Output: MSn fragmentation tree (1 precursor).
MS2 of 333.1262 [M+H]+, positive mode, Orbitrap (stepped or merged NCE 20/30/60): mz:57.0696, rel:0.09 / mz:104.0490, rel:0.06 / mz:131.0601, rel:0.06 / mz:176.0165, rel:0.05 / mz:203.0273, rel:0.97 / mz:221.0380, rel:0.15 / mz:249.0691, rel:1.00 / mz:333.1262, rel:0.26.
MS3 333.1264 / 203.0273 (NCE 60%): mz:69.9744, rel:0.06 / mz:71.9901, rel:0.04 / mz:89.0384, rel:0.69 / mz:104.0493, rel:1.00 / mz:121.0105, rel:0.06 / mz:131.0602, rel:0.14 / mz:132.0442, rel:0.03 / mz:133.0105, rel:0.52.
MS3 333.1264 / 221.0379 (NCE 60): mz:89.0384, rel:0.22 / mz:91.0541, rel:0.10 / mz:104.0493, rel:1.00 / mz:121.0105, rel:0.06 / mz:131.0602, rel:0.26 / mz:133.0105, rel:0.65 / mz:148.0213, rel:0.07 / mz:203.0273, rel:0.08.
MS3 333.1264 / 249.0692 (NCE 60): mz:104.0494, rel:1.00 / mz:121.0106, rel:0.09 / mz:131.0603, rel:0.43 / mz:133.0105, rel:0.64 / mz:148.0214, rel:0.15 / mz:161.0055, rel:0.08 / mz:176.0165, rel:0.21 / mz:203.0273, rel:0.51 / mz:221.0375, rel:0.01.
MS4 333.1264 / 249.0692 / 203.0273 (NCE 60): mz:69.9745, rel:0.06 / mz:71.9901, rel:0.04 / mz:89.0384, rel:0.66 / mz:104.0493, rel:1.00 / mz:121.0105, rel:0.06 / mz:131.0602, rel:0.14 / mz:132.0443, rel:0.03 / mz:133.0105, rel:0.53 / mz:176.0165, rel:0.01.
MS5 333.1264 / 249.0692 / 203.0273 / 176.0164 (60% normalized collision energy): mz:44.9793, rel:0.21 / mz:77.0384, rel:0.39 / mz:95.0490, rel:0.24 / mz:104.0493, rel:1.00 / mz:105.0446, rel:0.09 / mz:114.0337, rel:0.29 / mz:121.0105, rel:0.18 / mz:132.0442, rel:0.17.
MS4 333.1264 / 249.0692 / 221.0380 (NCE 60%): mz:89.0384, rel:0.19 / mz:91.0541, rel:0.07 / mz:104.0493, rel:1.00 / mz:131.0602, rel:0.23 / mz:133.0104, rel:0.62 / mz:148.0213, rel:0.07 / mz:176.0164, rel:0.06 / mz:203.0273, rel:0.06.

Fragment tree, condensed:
C17H21N2O3S+, minus C7H14O2 gives C10H7N2OS+
C17H21N2O3S+, minus C7H12O gives C10H9N2O2S+
C17H21N2O3S+, minus C5H8O gives C12H13N2O2S+, minus C2H6O gives C10H7N2OS+, minus CHN gives C9H6NOS+
C17H21N2O3S+, minus C5H8O gives C12H13N2O2S+, minus C2H4 gives C10H9N2O2S+
Predicted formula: C17H20N2O3S. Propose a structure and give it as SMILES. c1ccccc1-c1nc(NC(=O)CCCC)sc1C(=O)OCC.
